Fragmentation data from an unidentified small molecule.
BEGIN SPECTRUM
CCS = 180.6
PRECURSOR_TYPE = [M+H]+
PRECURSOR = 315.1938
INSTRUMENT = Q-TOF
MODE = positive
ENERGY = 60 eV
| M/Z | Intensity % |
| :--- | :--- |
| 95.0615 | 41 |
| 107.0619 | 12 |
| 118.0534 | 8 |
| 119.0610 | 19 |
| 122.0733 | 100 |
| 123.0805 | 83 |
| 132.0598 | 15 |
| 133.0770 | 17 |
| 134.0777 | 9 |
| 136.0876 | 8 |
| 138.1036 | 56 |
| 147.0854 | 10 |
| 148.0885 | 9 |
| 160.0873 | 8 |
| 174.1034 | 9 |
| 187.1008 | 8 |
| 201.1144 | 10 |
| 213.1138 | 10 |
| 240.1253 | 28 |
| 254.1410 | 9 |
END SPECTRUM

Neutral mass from [M+H]+: 315.1938 - 1.0073 = 314.1865 Da.
How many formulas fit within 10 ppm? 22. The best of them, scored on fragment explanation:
C13H23FN6O2 -0.4 ppm, 82%
C14H27N4O2P -2.0 ppm, 85%
C16H22N6O +3.2 ppm, 93%
C13H26N6OS -7.5 ppm, 84%
With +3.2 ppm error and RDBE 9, C16H22N6O fits the fragments better than the alternatives.
Explaining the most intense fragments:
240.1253 C13H14N5+, loss of C3H9NO
213.1138 C12H13N4+, loss of C4H10N2O
201.1144 C11H13N4+, loss of C5H10N2O
138.1036 C7H12N3+, loss of C9H11N3O
133.0770 C8H9N2+, loss of C8H14N4O
122.0733 C6H8N3+, loss of C10H15N3O
119.0610 C7H7N2+, loss of C9H16N4O
107.0619 C6H7N2+, loss of C10H16N4O
95.0615 C5H7N2+, loss of C11H16N4O
Observed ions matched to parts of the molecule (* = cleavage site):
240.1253 *C(Nc1cc(C(C)C)ncn1)C(*)c1cnn(C)c1
138.1036 *Nc1cc(C(C)C)ncn1
119.0610 *c1cc(C(C)C)ncn1
95.0615 *C(*)c1cnn(C)c1
Formula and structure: C16H22N6O; C1(Nc2cc(C(C)C)ncn2)CCC(=O)NC1c1cnn(C)c1
